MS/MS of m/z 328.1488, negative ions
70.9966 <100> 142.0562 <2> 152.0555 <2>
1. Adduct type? [M-H]-
2. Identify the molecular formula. C18H23N3OS
3. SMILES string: Cc1ccc(C(C)(C)NC(=O)c2sc(CC3CC3)nc2C)cn1
4. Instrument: Bruker timsTOF Pro 2
5. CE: 60 eV
6. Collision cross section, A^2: 189.4
